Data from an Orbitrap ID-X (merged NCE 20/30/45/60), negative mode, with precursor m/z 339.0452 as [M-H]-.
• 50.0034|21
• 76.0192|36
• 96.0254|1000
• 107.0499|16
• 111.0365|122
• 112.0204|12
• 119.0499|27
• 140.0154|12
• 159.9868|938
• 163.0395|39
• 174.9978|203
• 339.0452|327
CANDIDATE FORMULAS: C16H10FN4O2P (-0.2 ppm), C17H9F5O2 (+0.6 ppm), C14H13FN2O5S (-1.3 ppm), C8H12F4N2O8 (-1.5 ppm), C7H16ClF2N4O5P (+2.9 ppm); 58 CHNOPSFCl formulas within 5 ppm
FORMULA: C14H13FN2O5S
SMILES: O=C(O)C(Cc1ccc(O)cc1)NS(=O)(=O)c1cncc(F)c1
